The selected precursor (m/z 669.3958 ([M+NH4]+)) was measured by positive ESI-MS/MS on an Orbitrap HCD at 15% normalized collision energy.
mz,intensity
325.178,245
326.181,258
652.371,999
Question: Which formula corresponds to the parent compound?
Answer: C34H53NO11
Question: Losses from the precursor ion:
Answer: H3N (ammonia from the adduct) to 652.371
Question: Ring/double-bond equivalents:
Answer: 9
Question: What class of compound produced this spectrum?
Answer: Phenanthrenes and derivatives
Question: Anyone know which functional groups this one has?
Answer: phenol; alcohol; methoxy; tertiary amine; benzene ring; piperidine
Question: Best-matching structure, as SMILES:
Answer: C=CCN1CCC23c4c5ccc(O)c4OC2C(OCCOCCOCCOCCOCCOCCOCCOC)CCC3(O)C1C5
Question: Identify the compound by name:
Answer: Naloxegol
